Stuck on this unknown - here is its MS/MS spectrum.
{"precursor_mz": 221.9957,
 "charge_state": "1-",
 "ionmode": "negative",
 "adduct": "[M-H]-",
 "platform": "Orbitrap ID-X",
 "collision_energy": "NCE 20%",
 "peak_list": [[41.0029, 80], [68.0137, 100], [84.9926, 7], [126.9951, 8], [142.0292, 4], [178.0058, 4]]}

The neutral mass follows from [M-H]- as 221.9957 + 1.0073 = 223.0030 Da.
7 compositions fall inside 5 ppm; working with C10H6ClNO3 (-2.9 ppm; RDBE 8).
Explained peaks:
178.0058 C9H5ClNO-, loss of carbon dioxide (CO2)
142.0292 C9H4NO-, loss of CHClO2
68.0137 C3H2NO-, loss of C7H3ClO2
Interpreted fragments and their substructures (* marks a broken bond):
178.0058 *c1conc1-c1ccc(Cl)cc1
142.0292 *c1ccc(-c2nocc2*)cc1
68.0137 *c1conc1*
The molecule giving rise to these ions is O=C(O)c1conc1-c1ccc(Cl)cc1 (C10H6ClNO3).
